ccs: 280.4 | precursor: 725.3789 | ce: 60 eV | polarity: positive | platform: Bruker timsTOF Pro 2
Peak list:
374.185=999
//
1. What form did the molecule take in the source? [2M+Na]+
2. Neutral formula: C21H25N3O2
3. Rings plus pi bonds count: 11
